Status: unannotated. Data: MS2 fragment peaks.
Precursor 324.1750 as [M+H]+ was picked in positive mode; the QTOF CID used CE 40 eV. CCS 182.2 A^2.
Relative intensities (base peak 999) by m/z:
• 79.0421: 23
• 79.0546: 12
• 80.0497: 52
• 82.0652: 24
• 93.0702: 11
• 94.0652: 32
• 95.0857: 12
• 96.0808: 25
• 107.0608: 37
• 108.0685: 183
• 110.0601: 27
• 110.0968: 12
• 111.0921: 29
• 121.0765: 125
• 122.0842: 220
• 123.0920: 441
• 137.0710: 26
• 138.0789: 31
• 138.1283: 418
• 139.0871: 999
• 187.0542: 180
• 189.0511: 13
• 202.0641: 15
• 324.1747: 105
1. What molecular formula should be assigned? C16H25N3O2S
2. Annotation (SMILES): CN(C)c1ccc(S(=O)(=O)N2CCCC3(CCCC3)C2)cn1
